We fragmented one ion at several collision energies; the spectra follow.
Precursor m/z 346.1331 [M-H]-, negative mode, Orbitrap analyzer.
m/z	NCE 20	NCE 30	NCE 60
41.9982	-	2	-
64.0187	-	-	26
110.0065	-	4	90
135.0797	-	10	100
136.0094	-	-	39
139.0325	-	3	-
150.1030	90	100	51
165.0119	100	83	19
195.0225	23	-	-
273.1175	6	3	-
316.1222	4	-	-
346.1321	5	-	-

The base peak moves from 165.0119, C7H5N2OS-, at the lowest energy to 135.0797, C7H9N3-, at the highest.
{"formula": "C16H21N5O2S", "smiles": "Cc1ccc(NC(=O)NCc2nc3c(s2)COCC3)c(N(C)C)n1"}
